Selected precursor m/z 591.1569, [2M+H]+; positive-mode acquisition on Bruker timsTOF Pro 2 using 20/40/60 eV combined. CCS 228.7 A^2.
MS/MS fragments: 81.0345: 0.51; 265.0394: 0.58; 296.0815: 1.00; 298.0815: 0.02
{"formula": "C11H13N5O3S", "name": "1-[2-({4-[(furan-2-yl)methyl]-4H-1,2,4-triazol-3-yl}sulfanyl)acetyl]-3-methylurea", "smiles": "CNC(=O)NC(=O)CSc1nncn1Cc1ccco1"}
